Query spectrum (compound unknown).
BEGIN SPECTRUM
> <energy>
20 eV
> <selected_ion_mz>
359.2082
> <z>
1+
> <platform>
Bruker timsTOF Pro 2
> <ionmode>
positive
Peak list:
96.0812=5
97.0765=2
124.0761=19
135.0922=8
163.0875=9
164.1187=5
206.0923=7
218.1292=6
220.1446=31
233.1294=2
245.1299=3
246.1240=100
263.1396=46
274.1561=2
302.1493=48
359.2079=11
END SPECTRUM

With [M+H]+ as the ion type, we get M = 359.2082 - 1.0073 = 358.2009.
44 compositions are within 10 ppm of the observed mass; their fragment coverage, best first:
C19H26N4O3 +1.2 ppm, 100%
C13H27N8O2P +4.1 ppm, 100%
C15H22N10O +8.7 ppm, 100%
Same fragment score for C19H26N4O3 and C15H22N10O; reported formula C19H26N4O3 (error +1.2 ppm, RDBE 9).
Here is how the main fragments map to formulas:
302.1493 C16H20N3O3+, loss of C3H7N
263.1396 C14H19N2O3+, loss of C5H8N2
246.1240 C13H16N3O2+, loss of C6H11NO
220.1446 C12H18N3O+, loss of C7H9NO2
124.0761 C7H10NO+, loss of C12H17N3O2
The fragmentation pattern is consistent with Cc1c(C2C(C(=O)NCC3=CCCOC3)CC(=O)N2C2CC2)cnn1C, formula C19H26N4O3.
